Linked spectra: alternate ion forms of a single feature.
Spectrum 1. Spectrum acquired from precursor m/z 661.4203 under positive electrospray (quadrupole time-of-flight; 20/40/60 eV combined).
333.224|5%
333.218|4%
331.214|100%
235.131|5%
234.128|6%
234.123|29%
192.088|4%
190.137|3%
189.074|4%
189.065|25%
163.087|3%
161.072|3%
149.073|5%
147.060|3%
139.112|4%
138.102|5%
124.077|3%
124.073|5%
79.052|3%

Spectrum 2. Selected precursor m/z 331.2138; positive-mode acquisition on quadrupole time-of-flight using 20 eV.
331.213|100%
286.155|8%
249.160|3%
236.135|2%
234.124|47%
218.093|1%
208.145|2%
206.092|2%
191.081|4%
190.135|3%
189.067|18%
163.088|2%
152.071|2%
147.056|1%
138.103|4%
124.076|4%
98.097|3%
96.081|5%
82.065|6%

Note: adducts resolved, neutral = 330.2065 from 661.4203 as [2M+H]+, 330.2065 from 331.2138 as [M+H]+.
formula: C18H26N4O2
fragments: from the [2M+H]+ precursor, 331.214 C18H27N4O2+, 234.123 C12H16N3O2+, 189.065 C10H9N2O2+, 161.072 C9H9N2O+, 138.102 C7H12N3+
smiles: CCN1C(=O)CCC(C(=O)N2CC=C(C)CC2)C1c1ccnn1C
name: (5S,6S)-1-ethyl-5-(4-methyl-1,2,3,6-tetrahydropyridine-1-carbonyl)-6-(1-methyl-1H-pyrazol-5-yl)piperidin-2-one
